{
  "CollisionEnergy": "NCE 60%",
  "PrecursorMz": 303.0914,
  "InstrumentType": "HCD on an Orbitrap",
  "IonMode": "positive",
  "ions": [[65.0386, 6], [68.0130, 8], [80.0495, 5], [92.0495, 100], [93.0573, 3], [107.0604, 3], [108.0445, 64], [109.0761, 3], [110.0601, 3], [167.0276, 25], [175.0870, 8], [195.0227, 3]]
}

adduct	[M+H]+
formula	C14H14N4O2S
groups	amide, thioether, pyridine, pyrimidine
smiles	O=C(CC1CSc2nccc(=O)n21)NCc1cccnc1
